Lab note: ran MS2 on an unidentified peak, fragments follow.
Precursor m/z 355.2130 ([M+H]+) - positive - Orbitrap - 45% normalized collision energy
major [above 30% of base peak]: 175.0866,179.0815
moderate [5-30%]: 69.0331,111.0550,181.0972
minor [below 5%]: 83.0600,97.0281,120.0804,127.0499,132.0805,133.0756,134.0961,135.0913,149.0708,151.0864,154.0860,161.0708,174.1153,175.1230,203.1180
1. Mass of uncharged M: 354.2056
2. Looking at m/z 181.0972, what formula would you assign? C9H13N2O2+
3. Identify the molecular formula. C20H26N4O2
4. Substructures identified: amide, aniline nitrogen, benzene ring, imidazole
5. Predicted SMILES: Cn1ccnc1C1OCCC1C(=O)N1CCCN(c2ccccc2)CC1
